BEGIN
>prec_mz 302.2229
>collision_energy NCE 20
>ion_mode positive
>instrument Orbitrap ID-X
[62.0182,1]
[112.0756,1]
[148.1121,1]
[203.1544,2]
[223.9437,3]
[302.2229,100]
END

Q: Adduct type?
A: [M+H]+
Q: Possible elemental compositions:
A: C18H27N3O (+0.7 ppm), C8H25F2N9O (+2.0 ppm), C15H28FN3O2 (-3.1 ppm); 4 CHNOPSFCl formulas within 5 ppm
Q: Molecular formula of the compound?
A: C18H27N3O
Q: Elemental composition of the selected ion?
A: C18H28N3O+
Q: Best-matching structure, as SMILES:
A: Cc1cccc(N2CCN(CC3CC(=O)N(C)C3)CC2)c1C
